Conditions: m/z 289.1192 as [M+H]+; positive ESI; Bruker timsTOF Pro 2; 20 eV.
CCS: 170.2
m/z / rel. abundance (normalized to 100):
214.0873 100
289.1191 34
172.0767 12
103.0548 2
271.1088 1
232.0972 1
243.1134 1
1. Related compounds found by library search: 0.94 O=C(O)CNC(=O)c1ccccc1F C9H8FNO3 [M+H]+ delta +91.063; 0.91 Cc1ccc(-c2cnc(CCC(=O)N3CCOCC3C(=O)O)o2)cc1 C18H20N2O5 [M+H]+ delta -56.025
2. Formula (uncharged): C15H16N2O4
3. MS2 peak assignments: 214.0873 C13H12NO2+, 172.0767 C11H10NO+
4. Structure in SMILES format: c1ccc(-c2oc(CCC(=O)NCC(=O)O)nc2C)cc1
5. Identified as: 2-[3-(4-methyl-5-phenyl-1,3-oxazol-2-yl)propanamido]acetic acid
